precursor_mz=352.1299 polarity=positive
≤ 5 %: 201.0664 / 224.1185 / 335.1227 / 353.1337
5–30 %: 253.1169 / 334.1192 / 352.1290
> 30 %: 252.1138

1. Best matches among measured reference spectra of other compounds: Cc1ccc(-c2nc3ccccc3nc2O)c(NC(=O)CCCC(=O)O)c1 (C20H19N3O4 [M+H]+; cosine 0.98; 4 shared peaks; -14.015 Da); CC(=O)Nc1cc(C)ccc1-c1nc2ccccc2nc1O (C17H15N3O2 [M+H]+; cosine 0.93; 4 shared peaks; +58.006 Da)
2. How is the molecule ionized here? [M+H]+
3. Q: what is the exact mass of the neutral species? 351.1219
4. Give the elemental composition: C19H17N3O4
5. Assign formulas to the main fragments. 334.1192 C19H16N3O3+; 252.1138 C15H14N3O+
6. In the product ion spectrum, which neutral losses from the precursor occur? H2O (water) to 334.1192
7. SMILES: Cc1ccc(-c2nc3ccccc3nc2O)c(NC(=O)CCC(=O)O)c1
8. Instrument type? Bruker timsTOF Pro 2
9. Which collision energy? 20 eV
10. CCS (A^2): 179.0
